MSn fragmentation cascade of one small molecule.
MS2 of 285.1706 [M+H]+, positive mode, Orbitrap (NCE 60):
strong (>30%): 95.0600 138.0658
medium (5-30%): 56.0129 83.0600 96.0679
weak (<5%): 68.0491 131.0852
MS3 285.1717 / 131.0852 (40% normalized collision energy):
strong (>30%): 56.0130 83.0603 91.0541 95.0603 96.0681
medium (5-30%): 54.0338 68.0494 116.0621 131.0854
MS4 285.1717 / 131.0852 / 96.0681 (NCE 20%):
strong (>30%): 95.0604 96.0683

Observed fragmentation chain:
C16H21N4O+, minus C6H10N4O gives C10H11+
formula: C16H20N4O
smiles: c1cccc(C2CCN(C(=O)NCc3cncn3C)C2)c1
